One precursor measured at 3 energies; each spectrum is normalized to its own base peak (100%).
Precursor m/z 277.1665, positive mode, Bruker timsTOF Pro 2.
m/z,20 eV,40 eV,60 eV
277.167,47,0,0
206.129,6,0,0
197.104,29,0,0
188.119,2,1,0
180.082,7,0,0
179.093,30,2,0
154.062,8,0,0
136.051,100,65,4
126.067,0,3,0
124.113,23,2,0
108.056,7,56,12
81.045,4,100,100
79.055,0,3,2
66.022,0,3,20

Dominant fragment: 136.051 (C6H6N3O+) at low energy, 81.045 (C4H5N2+) at high energy.
adduct	[M+H]+
fragments	197.104 C8H13N4O2+, 179.093 C8H11N4O+, 136.051 C6H6N3O+, 124.113 C8H14N+, 108.056 C5H6N3+, 81.045 C4H5N2+
formula	C14H20N4O2
smiles	CNc1cnc(C(=O)N2CCOC3(CCCC3)C2)cn1
